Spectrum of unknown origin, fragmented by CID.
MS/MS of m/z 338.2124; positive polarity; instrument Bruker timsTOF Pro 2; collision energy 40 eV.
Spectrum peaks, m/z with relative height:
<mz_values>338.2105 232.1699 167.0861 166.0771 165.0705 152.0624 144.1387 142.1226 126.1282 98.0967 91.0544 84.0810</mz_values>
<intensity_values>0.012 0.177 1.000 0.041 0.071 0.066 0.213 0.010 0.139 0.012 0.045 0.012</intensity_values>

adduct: [M+H]+
formula: C22H27NO2
smiles: CCCC1(CO)CCN(C(=O)C(c2ccccc2)c2ccccc2)C1
name: 1-[3-(hydroxymethyl)-3-propylpyrrolidin-1-yl]-2,2-diphenylethan-1-one
